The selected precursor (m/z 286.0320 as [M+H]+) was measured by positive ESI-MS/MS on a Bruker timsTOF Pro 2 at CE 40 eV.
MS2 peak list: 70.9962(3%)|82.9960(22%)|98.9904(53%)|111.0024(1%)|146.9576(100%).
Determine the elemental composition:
C10H11N3O3S2
What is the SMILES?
O=S(=O)(NCc1nc(C2CC2)no1)c1cccs1
